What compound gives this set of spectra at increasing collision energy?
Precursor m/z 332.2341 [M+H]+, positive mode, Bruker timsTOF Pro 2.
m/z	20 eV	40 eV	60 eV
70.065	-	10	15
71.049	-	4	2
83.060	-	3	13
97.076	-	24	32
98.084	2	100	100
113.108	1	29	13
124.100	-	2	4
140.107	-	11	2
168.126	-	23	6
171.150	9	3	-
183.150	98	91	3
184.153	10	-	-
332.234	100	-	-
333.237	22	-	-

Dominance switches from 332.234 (C19H30N3O2+) to 98.084 (C5H10N2+) across the collision energy range.
Best-fit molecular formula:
C19H29N3O2
Which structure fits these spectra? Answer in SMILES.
O=C(CCN1CCN(CC2CCCO2)CC1)Nc1ccccc1C
Library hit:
N-(2-methylphenyl)-3-{4-[(oxolan-2-yl)methyl]piperazin-1-yl}propanamide
